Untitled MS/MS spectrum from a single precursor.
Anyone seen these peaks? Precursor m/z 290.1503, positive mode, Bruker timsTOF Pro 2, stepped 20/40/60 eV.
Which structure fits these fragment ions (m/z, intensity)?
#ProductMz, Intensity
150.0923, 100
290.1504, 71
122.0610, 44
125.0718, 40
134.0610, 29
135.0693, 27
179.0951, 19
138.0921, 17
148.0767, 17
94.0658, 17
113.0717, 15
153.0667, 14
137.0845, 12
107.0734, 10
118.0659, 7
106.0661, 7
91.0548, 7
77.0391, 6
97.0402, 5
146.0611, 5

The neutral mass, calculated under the [M+H]+ assumption, is 290.1503 - 1.0073 = 289.1430 Da.
19 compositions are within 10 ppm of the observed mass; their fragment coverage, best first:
C15H19N3O3 +1.3 ppm, 100%
C8H16FN9O2 +6.7 ppm, 100%
C9H20N7O2P +4.9 ppm, 99%
C13H18F3N3O +9.8 ppm, 91%
Rather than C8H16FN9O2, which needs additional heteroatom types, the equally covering C15H19N3O3 is selected (+1.3 ppm, RDBE 8).
Fragments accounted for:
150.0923 C9H12NO+, loss of C6H8N2O2
135.0693 C8H9NO+, loss of C7H11N2O2
134.0610 C8H8NO+, loss of C7H12N2O2
125.0718 C6H9N2O+, loss of C9H11NO2
122.0610 C7H8NO+, loss of C8H12N2O2
Portions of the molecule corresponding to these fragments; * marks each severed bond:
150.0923 *CC(=O)Nc1cc(C)ccc1*
135.0693 *Nc1cc(C)ccc1OC
134.0610 *Nc1cc(C)ccc1OC
125.0718 *COc1cnn(CC)c1
Compound: n1(CC)cc(OCC(=O)Nc2cc(C)ccc2OC)cn1; Formula: C15H19N3O3
Exact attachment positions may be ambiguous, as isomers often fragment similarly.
